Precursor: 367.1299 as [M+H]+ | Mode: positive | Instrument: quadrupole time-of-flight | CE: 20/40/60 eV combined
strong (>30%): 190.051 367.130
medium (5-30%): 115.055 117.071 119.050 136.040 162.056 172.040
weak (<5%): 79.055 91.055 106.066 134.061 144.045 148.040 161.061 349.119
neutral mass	366.1216
precursor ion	C20H19N2O5+
fragments	190.051 C10H8NO3+, 172.040 C10H6NO2+, 162.056 C9H8NO2+, 136.040 C7H6NO2+, 117.071 C9H9+
diagnostic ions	91.055 = benzyl/tropylium
formula	C20H18N2O5
rdbe	13
groups	carboxylic acid, amide, lactam, benzene ring
smiles	CC1Oc2c(cccc2C(=O)N2CCc3c(cccc3C(=O)O)C2)NC1=O
